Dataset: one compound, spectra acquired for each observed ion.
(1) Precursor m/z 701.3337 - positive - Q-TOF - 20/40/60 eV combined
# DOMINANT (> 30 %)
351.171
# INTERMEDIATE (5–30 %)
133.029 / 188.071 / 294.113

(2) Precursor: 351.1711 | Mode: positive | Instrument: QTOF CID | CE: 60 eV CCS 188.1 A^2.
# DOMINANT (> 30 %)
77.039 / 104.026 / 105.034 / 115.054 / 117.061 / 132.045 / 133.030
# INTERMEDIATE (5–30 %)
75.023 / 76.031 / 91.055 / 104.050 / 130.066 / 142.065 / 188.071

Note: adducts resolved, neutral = 350.1632 from 701.3337 as [2M+H]+, 350.1638 from 351.1711 as [M+H]+.
1. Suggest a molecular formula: C21H22N2O3
2. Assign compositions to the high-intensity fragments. from the [M+H]+ precursor, 133.030 C8H5O2+; 132.045 C8H6NO+; 115.054 C9H7+; 105.034 C7H5O+; 77.039 C6H5+
3. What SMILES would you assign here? COc1cccc2c1CN(C(=O)c1cccc(C(=O)NC3CC3)c1)CC2
